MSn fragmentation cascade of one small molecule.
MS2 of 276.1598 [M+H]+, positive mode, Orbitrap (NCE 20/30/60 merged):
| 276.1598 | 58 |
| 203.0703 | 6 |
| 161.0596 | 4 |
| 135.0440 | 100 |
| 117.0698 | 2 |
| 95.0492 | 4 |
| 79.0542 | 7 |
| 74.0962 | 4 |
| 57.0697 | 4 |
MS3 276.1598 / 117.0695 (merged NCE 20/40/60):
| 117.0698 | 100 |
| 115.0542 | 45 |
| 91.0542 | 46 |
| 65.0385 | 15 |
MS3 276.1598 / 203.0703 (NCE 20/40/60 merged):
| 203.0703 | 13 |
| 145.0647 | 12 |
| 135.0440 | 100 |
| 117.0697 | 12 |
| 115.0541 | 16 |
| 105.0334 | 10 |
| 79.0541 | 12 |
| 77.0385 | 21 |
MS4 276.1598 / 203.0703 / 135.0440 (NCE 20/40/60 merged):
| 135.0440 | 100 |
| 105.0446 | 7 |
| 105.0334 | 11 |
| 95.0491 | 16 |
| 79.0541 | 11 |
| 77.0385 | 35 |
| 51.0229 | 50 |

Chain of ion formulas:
C16H22NO3+, minus C7H13NO3 gives C9H9+
C16H22NO3+, minus C4H11N gives C12H11O3+, minus C4H4O gives C8H7O2+
Which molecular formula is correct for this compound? C16H21NO3. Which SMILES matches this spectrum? CC(C)CNC(=O)C=CCCc1ccc2c(c1)OCO2. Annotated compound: 4,5-Dihydropiperlonguminine.
